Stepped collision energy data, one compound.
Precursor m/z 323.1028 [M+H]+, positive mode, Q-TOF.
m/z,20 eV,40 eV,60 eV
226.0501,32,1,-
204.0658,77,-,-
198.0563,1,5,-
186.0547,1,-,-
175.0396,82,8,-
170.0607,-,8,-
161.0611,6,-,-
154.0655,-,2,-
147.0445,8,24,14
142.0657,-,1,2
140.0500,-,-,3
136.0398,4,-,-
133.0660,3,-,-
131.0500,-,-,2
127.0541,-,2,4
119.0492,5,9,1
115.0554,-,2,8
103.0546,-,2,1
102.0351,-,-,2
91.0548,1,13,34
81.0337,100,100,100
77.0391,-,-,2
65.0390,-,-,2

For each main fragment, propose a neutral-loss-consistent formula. 226.0501 C13H8NO3+; 204.0658 C11H10NO3+; 175.0396 C10H7O3+; 91.0548 C7H7+; 81.0337 C5H5O+. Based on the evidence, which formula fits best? C18H14N2O4. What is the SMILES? N#Cc1cccc(OCc2ccoc2C(=O)NCc2ccco2)c1.
